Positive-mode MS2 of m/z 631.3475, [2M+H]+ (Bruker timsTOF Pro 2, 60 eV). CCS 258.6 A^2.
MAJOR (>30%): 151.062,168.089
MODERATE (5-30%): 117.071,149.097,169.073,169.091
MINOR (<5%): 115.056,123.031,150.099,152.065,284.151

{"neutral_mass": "315.1695", "formula": "C16H21N5O2", "fragments": "168.089 C6H10N5O+, 151.062 C6H7N4O+, 149.097 C10H13O+", "smiles": "COCC(C)(NC(=O)c1nc2n(n1)CCCN2)c1ccccc1"}
